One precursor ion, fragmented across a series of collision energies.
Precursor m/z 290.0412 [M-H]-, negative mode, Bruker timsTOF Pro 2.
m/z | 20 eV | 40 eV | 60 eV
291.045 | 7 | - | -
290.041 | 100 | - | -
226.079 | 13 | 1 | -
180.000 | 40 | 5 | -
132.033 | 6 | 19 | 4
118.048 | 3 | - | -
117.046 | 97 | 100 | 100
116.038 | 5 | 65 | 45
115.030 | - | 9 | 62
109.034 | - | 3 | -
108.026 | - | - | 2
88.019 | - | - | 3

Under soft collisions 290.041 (C13H9FN3O2S-) leads; under hard collisions 117.046 (C7H5N2-) leads.
1. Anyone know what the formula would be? C13H10FN3O2S
2. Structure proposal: O=S(=O)(Nc1ccc(F)cc1)c1c[nH]c2ncccc12
